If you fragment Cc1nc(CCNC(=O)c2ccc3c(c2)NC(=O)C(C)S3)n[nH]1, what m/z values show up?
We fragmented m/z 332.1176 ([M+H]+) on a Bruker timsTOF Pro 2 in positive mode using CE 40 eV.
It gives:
strong (>30%): 206.028 [C10H8NO2S+]
medium (5-30%): 110.072 [C5H8N3+] 122.006 [C6H4NS+] 178.033 [C9H8NOS+] 208.025
weak (<5%): 117.058 [C8H7N+] 135.027 [C8H7S+] 150.038 [C8H8NS+]
Ion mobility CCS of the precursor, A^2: 185.6
